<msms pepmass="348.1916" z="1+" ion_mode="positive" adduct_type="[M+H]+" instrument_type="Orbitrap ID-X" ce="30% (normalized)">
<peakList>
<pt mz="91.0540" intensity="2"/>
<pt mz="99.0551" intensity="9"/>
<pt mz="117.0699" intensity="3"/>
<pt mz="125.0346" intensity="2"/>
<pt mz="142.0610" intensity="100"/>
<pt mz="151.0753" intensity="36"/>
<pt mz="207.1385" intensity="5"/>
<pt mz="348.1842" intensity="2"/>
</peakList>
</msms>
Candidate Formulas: C16H27F2N3OS (+0.1 ppm), C18H25N3O4 (-0.5 ppm), C13H26ClN7O2 (+1.9 ppm), C15H26FN3O5 (-3.8 ppm), C19H21N7 (-4.4 ppm); 19 CHNOPSFCl formulas within 5 ppm
Formula: C18H25N3O4
Fragments: 207.1385 C13H19O2+; 151.0753 C9H11O2+; 142.0610 C5H8N3O2+; 99.0551 C4H7N2O+
Smiles: CCCCOc1ccc(C(C)NC(=O)c2cc(=O)[nH]n2C)cc1OC
